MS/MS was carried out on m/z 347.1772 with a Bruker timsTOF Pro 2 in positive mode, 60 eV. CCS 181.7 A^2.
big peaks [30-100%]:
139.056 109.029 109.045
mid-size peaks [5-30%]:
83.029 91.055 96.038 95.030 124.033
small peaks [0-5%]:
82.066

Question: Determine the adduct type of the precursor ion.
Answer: [M+H]+
Question: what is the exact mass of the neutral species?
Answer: 346.1693
Question: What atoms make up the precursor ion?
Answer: C19H24FN2O3+
Question: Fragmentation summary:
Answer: 139.056 C8H8FO+; 124.033 C7H5FO+; 109.045 C7H6F+; 96.038 C6H5F+; 95.030 C6H4F+; 83.029 C5H4F+
Question: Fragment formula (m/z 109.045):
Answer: C7H6F+
Question: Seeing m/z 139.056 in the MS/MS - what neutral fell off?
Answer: C11H16N2O2
Question: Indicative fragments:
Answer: 109.045 = fluorobenzyl
Question: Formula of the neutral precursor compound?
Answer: C19H23FN2O3
Question: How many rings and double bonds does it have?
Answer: 9
Question: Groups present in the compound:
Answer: amide, methoxy, tertiary amine, benzene ring, piperidine, furan, aryl fluoride
Question: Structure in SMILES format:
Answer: COc1cc(F)cc(CN2CCC(NC(=O)c3ccoc3C)CC2)c1
